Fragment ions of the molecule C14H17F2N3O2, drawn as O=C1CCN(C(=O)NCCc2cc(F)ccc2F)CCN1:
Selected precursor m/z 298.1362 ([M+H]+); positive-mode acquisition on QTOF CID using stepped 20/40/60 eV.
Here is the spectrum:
86.0597 999
115.0868 873
99.0553 274
73.0756 144
98.0598 130
141.0514 112
101.0387 80
121.0443 54
CCS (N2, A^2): 158.4
